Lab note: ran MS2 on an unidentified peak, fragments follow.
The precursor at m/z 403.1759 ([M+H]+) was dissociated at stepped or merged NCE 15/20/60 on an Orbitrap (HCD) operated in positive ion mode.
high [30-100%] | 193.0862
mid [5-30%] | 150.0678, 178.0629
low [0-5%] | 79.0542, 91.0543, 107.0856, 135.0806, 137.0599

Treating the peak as [M+H]+ leaves a neutral of 403.1759 - 1.0073 = 402.1686 Da.
Mass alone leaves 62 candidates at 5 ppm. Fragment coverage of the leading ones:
C19H27FO8 -0.9 ppm, 100%
C23H22N4O3 -1.4 ppm, 100%
C22H26O7 +1.9 ppm, 100%
Tie-break: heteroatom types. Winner C22H26O7 (+1.9 ppm, RDBE 10); runner-up C19H27FO8 needs more element kinds.
Main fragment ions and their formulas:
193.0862 C11H13O3+, loss of C11H14O4
178.0629 C10H10O3+, loss of C12H17O4
150.0678 C9H10O2+, loss of C13H17O5
Spectrum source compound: COc1c(C)c(O)c(C)c(C)c1C(=O)Oc1c(C)c(C)c(C(=O)O)c(OC)c1C, C22H26O7.
